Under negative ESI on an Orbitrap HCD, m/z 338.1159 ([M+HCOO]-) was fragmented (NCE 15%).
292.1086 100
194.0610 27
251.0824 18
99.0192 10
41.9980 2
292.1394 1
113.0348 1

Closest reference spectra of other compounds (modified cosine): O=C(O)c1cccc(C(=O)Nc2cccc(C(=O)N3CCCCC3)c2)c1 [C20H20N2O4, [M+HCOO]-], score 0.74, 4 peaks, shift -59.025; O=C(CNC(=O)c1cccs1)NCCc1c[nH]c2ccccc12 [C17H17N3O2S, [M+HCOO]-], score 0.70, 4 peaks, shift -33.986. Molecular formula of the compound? C14H16FN3O3. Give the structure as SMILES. Cc1nocc1NC(=O)NCC(C)(O)c1ccc(F)cc1.
